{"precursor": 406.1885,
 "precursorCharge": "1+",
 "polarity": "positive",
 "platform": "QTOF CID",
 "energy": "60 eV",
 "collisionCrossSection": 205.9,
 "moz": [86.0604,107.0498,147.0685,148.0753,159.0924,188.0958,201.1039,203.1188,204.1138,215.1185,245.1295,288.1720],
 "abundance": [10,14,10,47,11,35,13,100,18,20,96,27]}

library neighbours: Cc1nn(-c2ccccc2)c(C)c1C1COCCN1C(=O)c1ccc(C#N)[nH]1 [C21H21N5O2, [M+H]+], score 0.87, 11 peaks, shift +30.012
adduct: [M+H]+
neutral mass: 405.1801
formula: C22H23N5O3
smiles: c1cc(C(=O)N2CCOCC2c2c(C)nn(-c3cccc(OC)c3)c2C)[nH]c1C#N
